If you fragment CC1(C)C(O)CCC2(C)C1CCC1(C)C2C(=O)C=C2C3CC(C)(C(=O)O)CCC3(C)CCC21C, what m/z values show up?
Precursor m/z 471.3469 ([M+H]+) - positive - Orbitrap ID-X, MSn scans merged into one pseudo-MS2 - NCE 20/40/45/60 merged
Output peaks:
m/z        intensity  label
================================
81.0696    0.39       C6H9+
95.0853    0.56       C7H11+
107.0851   0.52       C8H11+
109.1008   0.34       C8H13+
119.0851   0.33       C9H11+
121.1009   0.49       C9H13+
133.1007   0.31       C10H13+
135.0802   0.37       C9H11O+
135.1163   0.26       C10H15+
177.1636   0.65       C13H21+
471.3467   1.00       C30H47O4+
